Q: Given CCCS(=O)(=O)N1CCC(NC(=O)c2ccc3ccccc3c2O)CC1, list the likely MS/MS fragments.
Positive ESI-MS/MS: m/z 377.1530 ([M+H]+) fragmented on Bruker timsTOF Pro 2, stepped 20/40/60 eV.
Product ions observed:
+++ [> 30 %]:
171.045, 207.117
++ [5–30 %]:
84.082, 115.055, 136.043, 143.050, 190.090
+ [≤ 5 %]:
377.153
